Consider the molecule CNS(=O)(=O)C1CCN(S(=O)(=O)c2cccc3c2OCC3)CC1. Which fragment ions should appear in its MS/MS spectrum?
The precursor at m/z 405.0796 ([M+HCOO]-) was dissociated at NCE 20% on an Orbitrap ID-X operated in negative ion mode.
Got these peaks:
**Medium** 44.9977, 61.9879, 93.9964, 264.0693
**Large** 359.0735
